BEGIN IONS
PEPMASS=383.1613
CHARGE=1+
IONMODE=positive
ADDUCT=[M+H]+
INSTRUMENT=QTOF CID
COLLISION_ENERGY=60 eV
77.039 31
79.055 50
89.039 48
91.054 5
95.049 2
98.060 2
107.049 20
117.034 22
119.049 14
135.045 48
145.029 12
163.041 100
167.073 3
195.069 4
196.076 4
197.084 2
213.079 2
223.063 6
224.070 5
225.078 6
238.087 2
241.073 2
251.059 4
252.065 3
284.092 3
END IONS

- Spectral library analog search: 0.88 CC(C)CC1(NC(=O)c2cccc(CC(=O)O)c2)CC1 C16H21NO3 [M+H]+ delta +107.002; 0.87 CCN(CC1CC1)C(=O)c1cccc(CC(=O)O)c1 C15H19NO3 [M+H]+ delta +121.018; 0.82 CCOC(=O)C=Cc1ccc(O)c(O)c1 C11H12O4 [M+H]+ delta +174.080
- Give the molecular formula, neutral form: C21H22N2O5
- Which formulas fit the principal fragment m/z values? 163.041 C9H7O3+; 135.045 C8H7O2+; 119.049 C8H7O+; 117.034 C8H5O+; 107.049 C7H7O+; 89.039 C7H5+; 79.055 C6H7+; 77.039 C6H5+
- Any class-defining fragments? 135.045 = methylenedioxybenzyl or methoxybenzoyl, 91.054 = benzyl/tropylium, 77.039 = phenyl
- Annotation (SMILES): COc1ccc(C(=O)N2CCCC2)cc1NC(=O)c1cccc(CC(=O)O)c1
